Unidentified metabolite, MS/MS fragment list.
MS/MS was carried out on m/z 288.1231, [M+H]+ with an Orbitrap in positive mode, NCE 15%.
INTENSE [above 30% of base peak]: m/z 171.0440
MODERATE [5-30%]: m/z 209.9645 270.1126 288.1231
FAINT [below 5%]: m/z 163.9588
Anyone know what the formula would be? C16H17NO4
Candidate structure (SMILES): C(CCNC(=O)c1occc1-c1ccccc1)CC(=O)O
